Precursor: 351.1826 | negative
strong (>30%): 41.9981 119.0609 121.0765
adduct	[M-H]-
neutral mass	352.1899
formula	C20H24N4O2
fragments	121.0765 C7H9N2-; 119.0609 C7H7N2-; 41.9981 CNO-
rdbe	11
smiles	O=C(NC1CCCN(C(=O)c2ccccc2)C1)c1n[nH]c2c1CCCC2
instrument	Orbitrap ID-X
collision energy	NCE 60
